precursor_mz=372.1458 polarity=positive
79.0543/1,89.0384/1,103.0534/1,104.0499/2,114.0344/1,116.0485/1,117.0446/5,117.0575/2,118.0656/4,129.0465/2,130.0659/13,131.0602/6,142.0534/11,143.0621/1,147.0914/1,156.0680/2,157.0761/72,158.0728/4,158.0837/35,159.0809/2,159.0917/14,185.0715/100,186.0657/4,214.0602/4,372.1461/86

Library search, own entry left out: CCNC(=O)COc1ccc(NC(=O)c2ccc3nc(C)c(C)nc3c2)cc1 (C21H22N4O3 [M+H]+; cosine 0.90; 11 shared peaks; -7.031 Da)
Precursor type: [M+H]+
Which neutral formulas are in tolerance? C21H17N5O2 (+0.8 ppm), C17H22FNO7 (+1.3 ppm), C12H23ClFN5O5 (+3.6 ppm), C13H24ClF2N5OS (+7.3 ppm); 78 CHNOPSFCl formulas within 10 ppm
Predicted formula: C21H17N5O2
functional_groups: amide, benzene ring
Name: 2,3-dimethyl-N-[4-(pyrazin-2-yloxy)phenyl]quinoxaline-6-carboxamide
Can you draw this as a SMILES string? c1cncc(Oc2ccc(NC(=O)c3ccc4nc(C)c(C)nc4c3)cc2)n1
Instrument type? Bruker timsTOF Pro 2
Collision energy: stepped 20/40/60 eV
Collision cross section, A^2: 193.4
